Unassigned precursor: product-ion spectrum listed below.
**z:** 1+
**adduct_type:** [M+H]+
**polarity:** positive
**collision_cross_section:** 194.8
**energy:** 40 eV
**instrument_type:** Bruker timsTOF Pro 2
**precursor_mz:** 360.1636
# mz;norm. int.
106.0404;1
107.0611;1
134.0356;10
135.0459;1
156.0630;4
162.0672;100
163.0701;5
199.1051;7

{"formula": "C18H19F2N5O", "rdbe": "11", "groups": "aniline nitrogen; urea; benzene ring; piperazine; pyrimidine; aryl fluoride", "smiles": "O=C(Nc1cnc(C2CC2)nc1)N1CCN(c2cc(F)ccc2F)CC1"}
